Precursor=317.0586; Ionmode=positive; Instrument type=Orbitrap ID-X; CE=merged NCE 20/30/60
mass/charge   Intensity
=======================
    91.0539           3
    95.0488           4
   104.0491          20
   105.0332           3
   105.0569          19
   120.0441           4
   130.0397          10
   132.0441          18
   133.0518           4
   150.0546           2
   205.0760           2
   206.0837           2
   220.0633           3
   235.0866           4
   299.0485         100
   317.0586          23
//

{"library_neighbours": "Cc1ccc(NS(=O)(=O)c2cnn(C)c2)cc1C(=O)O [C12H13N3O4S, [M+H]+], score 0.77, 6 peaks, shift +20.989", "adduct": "[M+H]+", "neutral_mass": "316.0518", "formula": "C15H12N2O4S", "fragments": "299.0485 C15H11N2O3S+, 132.0441 C8H6NO+, 120.0441 C7H6NO+, 105.0569 C7H7N+, 104.0491 C7H6N+", "diagnostic_ions": "105.0332 = benzoyl", "smiles": "CN(C1=NS(=O)(=O)c2ccccc21)c1ccccc1C(=O)O"}
